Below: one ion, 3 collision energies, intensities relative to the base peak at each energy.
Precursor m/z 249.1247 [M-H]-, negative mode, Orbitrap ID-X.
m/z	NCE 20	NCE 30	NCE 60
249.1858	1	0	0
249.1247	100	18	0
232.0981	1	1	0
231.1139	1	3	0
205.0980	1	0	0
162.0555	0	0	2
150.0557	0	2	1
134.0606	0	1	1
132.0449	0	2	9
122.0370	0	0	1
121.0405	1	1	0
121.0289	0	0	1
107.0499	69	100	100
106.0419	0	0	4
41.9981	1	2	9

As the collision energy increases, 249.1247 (C13H17N2O3-) gives way to 107.0499 (C7H7O-) as the dominant ion.
Q: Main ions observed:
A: 107.0499 C7H7O-
Q: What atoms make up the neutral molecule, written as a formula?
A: C13H18N2O3
Q: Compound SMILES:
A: Cc1cc(C(=O)NCCCCC(N)=O)ccc1O
